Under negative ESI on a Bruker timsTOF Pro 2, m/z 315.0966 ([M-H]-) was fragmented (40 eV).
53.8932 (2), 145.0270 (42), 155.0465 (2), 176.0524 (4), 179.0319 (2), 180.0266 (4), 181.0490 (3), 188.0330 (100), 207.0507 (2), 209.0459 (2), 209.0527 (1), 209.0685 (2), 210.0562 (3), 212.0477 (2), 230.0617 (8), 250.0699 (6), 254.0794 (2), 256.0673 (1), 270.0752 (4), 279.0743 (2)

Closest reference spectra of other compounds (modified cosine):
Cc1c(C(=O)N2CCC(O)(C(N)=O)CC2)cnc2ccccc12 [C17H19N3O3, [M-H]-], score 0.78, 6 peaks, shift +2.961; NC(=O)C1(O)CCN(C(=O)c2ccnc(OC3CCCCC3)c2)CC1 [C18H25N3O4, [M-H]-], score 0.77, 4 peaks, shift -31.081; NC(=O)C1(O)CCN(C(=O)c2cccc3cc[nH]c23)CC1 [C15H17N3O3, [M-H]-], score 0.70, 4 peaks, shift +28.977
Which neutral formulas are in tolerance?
C14H15F3N2O3 (+1.3 ppm), C12H12F4N6 (-6.6 ppm), C11H24O6S2 (+7.7 ppm); 60 CHNOPSFCl formulas within 10 ppm
Provide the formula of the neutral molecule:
C14H15F3N2O3
What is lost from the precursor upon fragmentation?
CH3NO (formamide (or NH3 + CO)) to 270.0752
Resolved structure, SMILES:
NC(=O)C1(O)CCN(C(=O)c2ccc(F)c(C(F)F)c2)CC1
Putative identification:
1-[3-(difluoromethyl)-4-fluorobenzoyl]-4-hydroxypiperidine-4-carboxamide
